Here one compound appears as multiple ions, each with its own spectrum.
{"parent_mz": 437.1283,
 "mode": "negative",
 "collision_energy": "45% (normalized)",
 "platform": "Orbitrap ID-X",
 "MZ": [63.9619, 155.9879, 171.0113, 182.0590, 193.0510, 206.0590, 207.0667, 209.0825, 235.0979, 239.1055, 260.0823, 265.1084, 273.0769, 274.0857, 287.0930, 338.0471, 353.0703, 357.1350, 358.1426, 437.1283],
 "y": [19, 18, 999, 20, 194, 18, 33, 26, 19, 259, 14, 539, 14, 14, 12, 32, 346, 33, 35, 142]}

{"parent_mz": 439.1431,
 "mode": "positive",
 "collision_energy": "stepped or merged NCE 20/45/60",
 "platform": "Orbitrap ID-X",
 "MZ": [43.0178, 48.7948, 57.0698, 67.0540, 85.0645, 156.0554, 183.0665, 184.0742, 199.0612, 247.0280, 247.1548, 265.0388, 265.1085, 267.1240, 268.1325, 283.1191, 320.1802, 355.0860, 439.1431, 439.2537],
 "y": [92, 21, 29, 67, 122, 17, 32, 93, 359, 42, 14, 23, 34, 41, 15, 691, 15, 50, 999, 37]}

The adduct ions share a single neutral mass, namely 438.1356 from 437.1283 as [M-H]-, 438.1358 from 439.1431 as [M+H]+.
{"formula": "C22H22N4O4S", "fragments": "from the [M+H]+ precursor, 355.0860 C17H15N4O3S+; 247.0280 C10H7N4O2S+; 85.0645 C5H9O+; 67.0540 C5H7+; 43.0178 C2H3O+", "smiles": "COc1ccc(S(=O)(=O)c2c(N)n(CC3CCCO3)c3nc4ccccc4nc23)cc1"}
